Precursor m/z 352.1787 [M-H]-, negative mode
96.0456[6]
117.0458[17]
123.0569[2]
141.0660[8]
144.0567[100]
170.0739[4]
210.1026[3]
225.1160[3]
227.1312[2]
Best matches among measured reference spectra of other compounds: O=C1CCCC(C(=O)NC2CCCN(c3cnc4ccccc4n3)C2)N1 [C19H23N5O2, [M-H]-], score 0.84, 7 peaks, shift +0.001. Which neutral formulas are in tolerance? C19H23N5O2 (+2.3 ppm), C15H28FNO7 (+2.8 ppm), C11H27N7O4S (+4.1 ppm), C16H24F5N3 (-8.7 ppm), C19H28FNO2S (+9.9 ppm); 34 CHNOPSFCl formulas within 10 ppm. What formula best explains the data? C19H23N5O2. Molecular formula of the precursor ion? C19H22N5O2-. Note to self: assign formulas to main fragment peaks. 170.0739 C10H8N3-, 144.0567 C8H6N3-, 141.0660 C6H9N2O2-, 96.0456 C5H6NO-. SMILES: N1C(=O)CCCC1C(=O)N1CCCC1CNc1cnc2ccccc2n1. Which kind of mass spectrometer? Bruker timsTOF Pro 2. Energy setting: 60 eV. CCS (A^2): 194.4.
